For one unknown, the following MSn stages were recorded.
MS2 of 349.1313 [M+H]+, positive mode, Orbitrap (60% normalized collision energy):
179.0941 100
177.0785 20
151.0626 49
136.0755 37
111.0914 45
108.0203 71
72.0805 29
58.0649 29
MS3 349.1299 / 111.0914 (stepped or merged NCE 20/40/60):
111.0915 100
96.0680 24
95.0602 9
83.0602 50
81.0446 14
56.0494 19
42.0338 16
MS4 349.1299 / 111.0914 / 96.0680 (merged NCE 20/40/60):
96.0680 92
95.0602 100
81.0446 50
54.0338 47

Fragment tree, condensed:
C18H22ClN2O3+, minus C12H11ClO3 gives C6H11N2+, minus CH3 gives C5H8N2+
{"formula": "C18H21ClN2O3", "smiles": "CCN1CCN(C(=O)c2ccc(COc3cccc(Cl)c3)o2)CC1"}
